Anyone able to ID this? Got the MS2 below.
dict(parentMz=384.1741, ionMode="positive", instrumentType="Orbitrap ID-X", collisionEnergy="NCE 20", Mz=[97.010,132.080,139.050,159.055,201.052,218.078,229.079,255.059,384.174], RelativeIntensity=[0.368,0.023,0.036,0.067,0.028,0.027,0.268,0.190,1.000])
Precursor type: [M+H]+
State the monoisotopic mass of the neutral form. 383.1667
m/z 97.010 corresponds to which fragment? C5H5S+
Chemical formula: C21H25N3O2S
Groups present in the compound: amide, benzene ring, thiophene, imidazole
Propose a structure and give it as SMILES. Cc1nc2cc(C(=O)NC(C)C3CCCCO3)ccc2n1Cc1ccsc1
Name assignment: 2-methyl-N-[1-(oxan-2-yl)ethyl]-1-[(thiophen-3-yl)methyl]-1H-1,3-benzodiazole-5-carboxamide
